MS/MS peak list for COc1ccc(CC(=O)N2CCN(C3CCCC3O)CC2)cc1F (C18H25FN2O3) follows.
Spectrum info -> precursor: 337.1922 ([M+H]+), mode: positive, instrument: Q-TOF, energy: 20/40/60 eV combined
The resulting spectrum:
87.0921 7
139.0560 45
153.1393 8
171.1497 29
236.1087 7
294.1508 8
319.1822 6
337.1929 100
